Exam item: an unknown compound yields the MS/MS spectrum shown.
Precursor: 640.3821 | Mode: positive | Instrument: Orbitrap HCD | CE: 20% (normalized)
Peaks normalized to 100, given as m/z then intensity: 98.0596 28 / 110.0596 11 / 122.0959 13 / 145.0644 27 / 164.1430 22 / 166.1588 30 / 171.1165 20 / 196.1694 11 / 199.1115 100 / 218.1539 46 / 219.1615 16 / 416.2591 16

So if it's [M+H]+, the molecule itself is 640.3821 - 1.0073 = 639.3748 Da.
Accurate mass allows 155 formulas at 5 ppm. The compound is C37H53NO8 (-3.6 ppm, 12 rings plus double bonds).
Annotated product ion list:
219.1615 C14H21NO+, loss of C23H33O7
218.1539 C14H20NO+, loss of C23H34O7
166.1588 C11H20N+, loss of C26H34O8
164.1430 C11H18N+, loss of C26H36O8
98.0596 C5H8NO+, loss of C32H46O7
The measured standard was Moxidectin (C37H53NO8), SMILES CON=C1CC2(CC3CC(CC=C(C)CC(C)C=CC=C4COC5C(O)C(C)=CC(C(=O)O3)C45O)O2)OC(C(C)=CC(C)C)C1C.
